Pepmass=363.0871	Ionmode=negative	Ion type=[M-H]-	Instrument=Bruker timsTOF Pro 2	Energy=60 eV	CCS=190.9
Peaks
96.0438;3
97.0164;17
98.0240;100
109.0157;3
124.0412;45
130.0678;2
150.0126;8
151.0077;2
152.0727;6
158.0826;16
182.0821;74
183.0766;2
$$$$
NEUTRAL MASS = 364.0938
PRECURSOR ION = C16H16ClN4O4-
FORMULA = C16H17ClN4O4
SMILES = C(C(=O)O)N(C(=O)c1cn(-c2ccccc2Cl)nn1)C1CCOCC1
NAME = 2-{1-[1-(2-chlorophenyl)-1H-1,2,3-triazol-4-yl]-N-(oxan-4-yl)formamido}acetic acid
